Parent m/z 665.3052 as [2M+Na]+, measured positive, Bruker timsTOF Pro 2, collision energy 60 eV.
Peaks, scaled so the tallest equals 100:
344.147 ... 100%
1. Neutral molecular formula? C17H23NO5
2. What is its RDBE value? 7
